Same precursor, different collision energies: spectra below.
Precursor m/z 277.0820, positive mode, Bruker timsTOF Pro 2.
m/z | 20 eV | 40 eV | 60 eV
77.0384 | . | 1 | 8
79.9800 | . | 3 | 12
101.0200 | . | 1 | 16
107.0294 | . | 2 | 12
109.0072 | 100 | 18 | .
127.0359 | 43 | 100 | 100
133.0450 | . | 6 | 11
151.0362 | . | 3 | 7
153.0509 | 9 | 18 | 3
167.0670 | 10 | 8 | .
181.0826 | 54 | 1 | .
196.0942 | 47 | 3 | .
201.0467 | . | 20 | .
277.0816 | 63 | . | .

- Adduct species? [M+H]+
- Which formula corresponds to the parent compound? C11H14F2N2O2S
- Structure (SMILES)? NS(=O)(=O)N1CCCC(c2cc(F)ccc2F)C1
